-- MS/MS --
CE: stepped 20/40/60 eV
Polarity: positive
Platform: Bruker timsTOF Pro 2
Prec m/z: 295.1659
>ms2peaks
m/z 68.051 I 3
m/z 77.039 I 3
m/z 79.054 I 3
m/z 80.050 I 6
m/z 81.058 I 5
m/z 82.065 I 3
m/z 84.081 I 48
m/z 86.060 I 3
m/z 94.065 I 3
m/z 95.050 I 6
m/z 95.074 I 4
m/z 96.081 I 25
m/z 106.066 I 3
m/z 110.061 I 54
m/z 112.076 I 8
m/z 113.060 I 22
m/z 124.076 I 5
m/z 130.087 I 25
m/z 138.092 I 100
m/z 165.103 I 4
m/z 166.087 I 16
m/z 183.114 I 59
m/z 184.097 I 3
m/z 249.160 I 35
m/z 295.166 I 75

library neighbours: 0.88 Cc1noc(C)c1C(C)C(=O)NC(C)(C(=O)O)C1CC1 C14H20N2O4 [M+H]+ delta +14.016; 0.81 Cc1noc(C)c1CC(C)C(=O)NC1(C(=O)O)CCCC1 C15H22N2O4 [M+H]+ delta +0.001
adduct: [M+H]+
candidate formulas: C15H22N2O4 (+2.3 ppm), C16H18N6 (-2.3 ppm), C15H23ClN4 (-8.5 ppm), C14H25F2O2P (+8.8 ppm); 21 CHNOPSFCl formulas within 10 ppm
formula: C15H22N2O4
precursor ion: C15H23N2O4+
smiles: Cc1noc(C)c1CC(C)C(=O)NC(C)(C(=O)O)C1CC1
